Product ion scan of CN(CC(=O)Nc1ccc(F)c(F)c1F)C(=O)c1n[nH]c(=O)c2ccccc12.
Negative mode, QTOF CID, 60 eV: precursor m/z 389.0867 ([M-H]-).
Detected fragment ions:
86.004:76 102.035:59 106.010:156[C6HFN-] 113.999:67 129.015:90 134.005:106[C7HFNO-] 135.013:90 145.041:211[C8H5N2O-] 146.023:233[C6H3F3N-] 154.011:999[C7H2F2NO-] 171.031:50 171.043:37 182.030:66[C8H4F2N2O-] 197.036:183 197.051:36 199.037:254
Collision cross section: 182.2
